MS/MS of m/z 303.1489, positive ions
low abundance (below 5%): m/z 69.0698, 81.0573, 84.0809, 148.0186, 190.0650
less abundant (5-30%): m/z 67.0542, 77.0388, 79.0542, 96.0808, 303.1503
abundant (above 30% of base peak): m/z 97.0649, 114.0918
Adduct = [M+H]+
Candidate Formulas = C12H22N4O3S (+1.2 ppm), C10H24F2N4S2 (+1.9 ppm), C12H25ClF2N2S (+7.0 ppm); 31 CHNOPSFCl formulas within 10 ppm
Formula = C12H22N4O3S
Fragments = 114.0918 C6H12NO+; 97.0649 C6H9O+; 79.0542 C6H7+; 77.0388 C6H5+; 67.0542 C5H7+
Smiles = CC(C)n1cc(S(=O)(=O)NC2(CN)CCOCC2)cn1
Instrument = Bruker timsTOF Pro 2
Collision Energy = 20/40/60 eV combined
Ccs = 174.5
